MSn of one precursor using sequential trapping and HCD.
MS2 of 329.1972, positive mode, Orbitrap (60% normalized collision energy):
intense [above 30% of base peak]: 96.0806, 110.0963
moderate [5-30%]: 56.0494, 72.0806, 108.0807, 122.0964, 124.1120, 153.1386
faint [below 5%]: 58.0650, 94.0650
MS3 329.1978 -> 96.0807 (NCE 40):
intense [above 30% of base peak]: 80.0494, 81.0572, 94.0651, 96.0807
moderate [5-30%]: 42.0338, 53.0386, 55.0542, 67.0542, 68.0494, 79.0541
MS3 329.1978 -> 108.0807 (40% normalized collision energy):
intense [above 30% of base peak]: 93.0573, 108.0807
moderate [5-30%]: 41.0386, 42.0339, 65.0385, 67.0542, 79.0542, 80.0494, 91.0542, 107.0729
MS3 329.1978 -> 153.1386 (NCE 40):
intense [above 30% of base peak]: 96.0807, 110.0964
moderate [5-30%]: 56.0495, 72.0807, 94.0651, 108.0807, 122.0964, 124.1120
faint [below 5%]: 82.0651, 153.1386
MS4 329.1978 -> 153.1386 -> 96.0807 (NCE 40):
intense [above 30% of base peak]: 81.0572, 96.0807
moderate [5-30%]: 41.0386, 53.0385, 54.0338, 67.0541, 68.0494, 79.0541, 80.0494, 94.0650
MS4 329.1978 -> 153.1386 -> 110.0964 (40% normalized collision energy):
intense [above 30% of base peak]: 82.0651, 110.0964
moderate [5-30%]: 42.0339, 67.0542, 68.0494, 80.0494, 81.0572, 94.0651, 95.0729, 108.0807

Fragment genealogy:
C18H25N4O2+ -(C12H15N3O2)-> C6H10N+
C18H25N4O2+ -(C11H15N3O2)-> C7H10N+
C18H25N4O2+ -(C9H8N2O2)-> C9H17N2+ -(C3H7N)-> C6H10N+
C18H25N4O2+ -(C9H8N2O2)-> C9H17N2+ -(C2H5N)-> C7H12N+
adduct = [M+H]+
formula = C18H24N4O2
smiles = COc1ccc(-c2noc(C(C)N3CCC4(CCNC4)C3)n2)cc1
